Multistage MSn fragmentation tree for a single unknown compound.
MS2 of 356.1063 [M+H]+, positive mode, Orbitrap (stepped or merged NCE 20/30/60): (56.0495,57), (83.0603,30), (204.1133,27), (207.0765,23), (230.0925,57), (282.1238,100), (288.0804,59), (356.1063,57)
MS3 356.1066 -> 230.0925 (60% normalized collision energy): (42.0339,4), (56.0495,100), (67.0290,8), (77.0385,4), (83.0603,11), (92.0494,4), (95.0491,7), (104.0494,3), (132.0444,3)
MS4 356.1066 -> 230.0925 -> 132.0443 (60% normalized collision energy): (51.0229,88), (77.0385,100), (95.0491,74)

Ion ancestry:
C18H18N3O3S+ -(C6H6OS)-> C12H12N3O2+
Elemental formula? C18H17N3O3S
Any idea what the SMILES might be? Cc1c(N2C(=O)CSC2c2ccco2)c(=O)n(-c2ccccc2)n1C
